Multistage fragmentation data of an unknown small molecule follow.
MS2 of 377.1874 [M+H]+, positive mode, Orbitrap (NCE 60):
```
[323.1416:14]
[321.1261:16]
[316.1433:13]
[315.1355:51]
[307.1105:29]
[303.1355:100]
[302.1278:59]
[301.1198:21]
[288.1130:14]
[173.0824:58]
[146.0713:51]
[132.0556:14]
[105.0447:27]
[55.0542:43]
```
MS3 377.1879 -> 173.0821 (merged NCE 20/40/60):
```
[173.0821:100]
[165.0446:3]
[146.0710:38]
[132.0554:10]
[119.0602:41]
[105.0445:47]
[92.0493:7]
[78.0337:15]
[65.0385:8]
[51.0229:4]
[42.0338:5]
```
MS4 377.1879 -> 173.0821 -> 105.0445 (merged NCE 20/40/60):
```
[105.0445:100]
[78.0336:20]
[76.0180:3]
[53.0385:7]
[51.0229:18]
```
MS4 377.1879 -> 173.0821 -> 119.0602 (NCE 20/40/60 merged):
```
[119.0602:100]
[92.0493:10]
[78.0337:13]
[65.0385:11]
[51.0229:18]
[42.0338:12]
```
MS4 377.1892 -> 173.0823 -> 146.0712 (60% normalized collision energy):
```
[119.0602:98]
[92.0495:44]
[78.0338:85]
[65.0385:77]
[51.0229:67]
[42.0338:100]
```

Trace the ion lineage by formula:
C21H22FN6+ -(C12H13FN2)-> C9H9N4+ -(C2H2N2)-> C7H7N2+
C21H22FN6+ -(C12H13FN2)-> C9H9N4+ -(CHN)-> C8H8N3+
FORMULA: C21H21FN6
SMILES: Cc1c(F)c(Nc2ccc(-c3cn(C)cn3)cn2)cc2c1ncn2CC1CC1
